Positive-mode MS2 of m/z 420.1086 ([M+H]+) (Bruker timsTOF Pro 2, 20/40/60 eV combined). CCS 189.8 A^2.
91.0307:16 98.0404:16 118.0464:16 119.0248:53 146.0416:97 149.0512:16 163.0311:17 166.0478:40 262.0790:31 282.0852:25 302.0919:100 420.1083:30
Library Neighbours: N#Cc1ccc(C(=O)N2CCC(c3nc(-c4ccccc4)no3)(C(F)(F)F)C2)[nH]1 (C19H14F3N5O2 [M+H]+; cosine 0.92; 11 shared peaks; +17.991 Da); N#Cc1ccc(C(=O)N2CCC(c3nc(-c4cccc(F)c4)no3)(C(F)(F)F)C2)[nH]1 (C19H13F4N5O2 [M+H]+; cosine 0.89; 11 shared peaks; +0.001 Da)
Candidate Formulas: C19H13F4N5O2 (+1.9 ppm), C19H22ClN5S2 (+1.9 ppm), C15H21N3O9S (+3.5 ppm); 208 CHNOPSFCl formulas within 10 ppm
Formula: C19H13F4N5O2
Fragments: 282.0852 C13H11F3N3O+, 262.0790 C13H10F2N3O+, 166.0478 C6H7F3NO+, 146.0416 C6H6F2NO+, 118.0464 C5H6F2N+
Smiles: N#Cc1ccc(C(=O)N2CCC(c3nc(-c4ccc(F)cc4)no3)(C(F)(F)F)C2)[nH]1
